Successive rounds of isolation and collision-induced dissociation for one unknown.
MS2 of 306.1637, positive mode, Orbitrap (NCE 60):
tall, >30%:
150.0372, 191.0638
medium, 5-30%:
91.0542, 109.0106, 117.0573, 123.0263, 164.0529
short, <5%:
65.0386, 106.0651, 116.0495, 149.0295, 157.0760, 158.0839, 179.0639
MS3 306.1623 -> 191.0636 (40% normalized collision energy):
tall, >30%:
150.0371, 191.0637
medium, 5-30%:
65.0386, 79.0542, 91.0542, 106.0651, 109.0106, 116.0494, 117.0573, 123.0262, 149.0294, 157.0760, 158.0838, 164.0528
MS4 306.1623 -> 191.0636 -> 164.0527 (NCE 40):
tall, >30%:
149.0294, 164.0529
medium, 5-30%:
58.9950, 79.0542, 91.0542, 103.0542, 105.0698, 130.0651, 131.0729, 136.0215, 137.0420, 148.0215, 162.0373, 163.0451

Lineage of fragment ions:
C16H24N3OS+ -(C6H13NO)-> C10H11N2S+ -(CHN)-> C9H10NS+
adduct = [M+H]+
formula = C16H23N3OS
smiles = C1CCCC(CNCc2sc3nc(C)nc(C)c3c2C)O1
